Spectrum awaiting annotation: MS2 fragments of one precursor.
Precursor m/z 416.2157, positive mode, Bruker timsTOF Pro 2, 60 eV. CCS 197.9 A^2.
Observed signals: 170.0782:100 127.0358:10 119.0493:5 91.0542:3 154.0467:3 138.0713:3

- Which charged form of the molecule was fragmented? [M+H]+
- what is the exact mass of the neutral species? 415.2071
- Proposed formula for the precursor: C23H28F2N3O2+
- Give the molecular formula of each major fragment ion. 170.0782 C9H10F2N+, 127.0358 C7H5F2+, 119.0493 C8H7O+, 91.0542 C7H7+
- Which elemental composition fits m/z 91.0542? C7H7+
- Precursor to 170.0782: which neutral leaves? C14H18N2O2
- Diagnostic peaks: 91.0542 = benzyl/tropylium
- Which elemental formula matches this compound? C23H27F2N3O2
- Degree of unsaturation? 11
- List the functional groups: amide; tertiary amine; benzene ring; piperidine; aryl fluoride
- Putative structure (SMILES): CN(C)C(C(=O)NCc1cccc(C(=O)N2CCCCC2)c1)c1c(F)cccc1F
